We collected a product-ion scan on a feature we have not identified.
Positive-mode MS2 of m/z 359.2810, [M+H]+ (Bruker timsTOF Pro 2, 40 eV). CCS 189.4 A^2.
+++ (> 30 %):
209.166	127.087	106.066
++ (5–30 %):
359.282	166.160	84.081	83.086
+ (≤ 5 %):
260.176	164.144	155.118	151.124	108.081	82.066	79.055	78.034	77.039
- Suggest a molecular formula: C21H34N4O
- Suggested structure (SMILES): CCN(C(=O)NC1CCN(C2CCCCC2)CC1)C(C)c1cccnc1
- Identity: 1-(1-cyclohexylpiperidin-4-yl)-3-ethyl-3-[1-(pyridin-3-yl)ethyl]urea
